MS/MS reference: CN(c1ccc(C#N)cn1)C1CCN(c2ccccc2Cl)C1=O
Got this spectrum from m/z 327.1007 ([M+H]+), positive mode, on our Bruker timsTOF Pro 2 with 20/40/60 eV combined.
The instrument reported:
mz,intensity
77.039,17
103.030,3
104.050,3
119.061,5
130.065,3
132.056,3
140.027,100
156.056,14
157.064,16
160.087,54
166.042,6
172.087,46
200.082,28
327.101,33
CCS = 176.2
